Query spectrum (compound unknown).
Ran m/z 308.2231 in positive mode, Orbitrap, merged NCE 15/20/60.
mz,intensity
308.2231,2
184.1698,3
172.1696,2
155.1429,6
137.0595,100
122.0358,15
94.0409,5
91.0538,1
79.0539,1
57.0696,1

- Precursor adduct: [M+H]+
- What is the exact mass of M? 307.2147
- State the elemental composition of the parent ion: C18H30NO3+
- Interpret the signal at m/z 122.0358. C7H6O2+
- Which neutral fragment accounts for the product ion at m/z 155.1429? C8H11NO2
- Provide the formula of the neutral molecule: C18H29NO3
- Which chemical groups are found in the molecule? amide, phenol, methoxy, benzene ring, long alkyl chain
- Known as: n-vanillyldecanamide
- Structure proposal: CCCCCCCCCC(=O)NCc1ccc(O)c(OC)c1
